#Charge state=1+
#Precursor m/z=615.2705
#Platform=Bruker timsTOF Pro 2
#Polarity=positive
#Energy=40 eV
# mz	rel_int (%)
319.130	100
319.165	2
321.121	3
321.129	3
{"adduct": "[2M+Na]+", "formula": "C14H21ClN4O"}
